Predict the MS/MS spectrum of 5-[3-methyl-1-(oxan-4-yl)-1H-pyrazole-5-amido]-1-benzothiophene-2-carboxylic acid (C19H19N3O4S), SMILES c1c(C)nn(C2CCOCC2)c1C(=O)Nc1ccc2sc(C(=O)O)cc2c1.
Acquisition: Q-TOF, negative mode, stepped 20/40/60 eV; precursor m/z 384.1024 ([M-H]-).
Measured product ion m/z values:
	81.0462, 14%
	124.0763, 2%
	130.9957, 4%
	147.0147, 4%
	148.0218, 3%
	174.0021, 38%
	217.9913, 5%
	255.0478, 2%
	256.0549, 10%
	340.1128, 44%
	384.1027, 100%
Collision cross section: 199.5
